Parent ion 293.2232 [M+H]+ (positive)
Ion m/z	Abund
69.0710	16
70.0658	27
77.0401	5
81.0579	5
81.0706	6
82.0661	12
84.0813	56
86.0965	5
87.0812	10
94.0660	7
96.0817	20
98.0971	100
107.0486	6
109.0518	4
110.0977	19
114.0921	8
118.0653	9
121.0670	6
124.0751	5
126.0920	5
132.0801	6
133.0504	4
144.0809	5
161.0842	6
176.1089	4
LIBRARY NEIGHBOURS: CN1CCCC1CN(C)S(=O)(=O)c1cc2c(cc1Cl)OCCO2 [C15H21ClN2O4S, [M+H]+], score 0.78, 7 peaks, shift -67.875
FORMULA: C17H28N2O2
FRAGMENTS: 110.0977 C7H12N+; 98.0971 C6H12N+; 96.0817 C6H10N+; 87.0812 C5H11O+; 84.0813 C5H10N+; 82.0661 C5H8N+; 70.0658 C4H8N+; 69.0710 C5H9+
SMILES: COc1cccc(NC2CCN(CC(O)C(C)C)CC2)c1
NAME: 1-{4-[(3-methoxyphenyl)amino]piperidin-1-yl}-3-methylbutan-2-ol
INSTRUMENT: Bruker timsTOF Pro 2
COLLISION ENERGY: 60 eV
CCS: 177.5
